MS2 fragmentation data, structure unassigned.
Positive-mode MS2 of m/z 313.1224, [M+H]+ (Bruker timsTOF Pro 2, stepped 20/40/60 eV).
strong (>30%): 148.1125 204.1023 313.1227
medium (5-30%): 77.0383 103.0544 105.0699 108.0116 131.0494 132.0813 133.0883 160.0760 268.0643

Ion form [M+H]+; neutral M computed as 313.1224 - 1.0073 = 312.1151.
Accurate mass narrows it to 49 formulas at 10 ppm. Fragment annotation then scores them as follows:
C12H14F2N6O2 +1.6 ppm, 100%
C14H20N2O4S +2.4 ppm, 100%
C7H15ClF2N10 +4.3 ppm, 100%
C15H13FN6O +5.2 ppm, 100%
In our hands C14H20N2O4S and C12H14F2N6O2 covered the product ions equally; we went with C14H20N2O4S (+2.4 ppm, RDBE 6).
Sub-formulas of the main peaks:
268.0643 C12H14NO4S+, loss of dimethylamine or ethylamine (C2H7N)
204.1023 C12H14NO2+, loss of C2H7NO2S
160.0760 C10H10NO+, loss of C4H11NO3S
148.1125 C10H14N+, loss of C4H7NO4S
132.0813 C9H10N+, loss of C5H11NO4S
131.0494 C9H7O+, loss of C5H14N2O3S
108.0116 C2H6NO2S+, loss of C12H15NO2
105.0699 C8H9+, loss of C6H12N2O4S
103.0544 C8H7+, loss of C6H14N2O4S
Substructure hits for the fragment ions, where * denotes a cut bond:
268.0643 *S(=O)(=O)c1ccc(C(C)C(=O)N2CC(O)C2)cc1
204.1023 *c1ccc(C(C)C(=O)N2CC(O)C2)cc1
131.0494 *C(=O)C(C)c1ccc(*)cc1
108.0116 *S(=O)(=O)N(C)C
Spectrum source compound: CC(C(=O)N1CC(O)C1)c1ccc(S(=O)(=O)N(C)C)cc1, C14H20N2O4S.
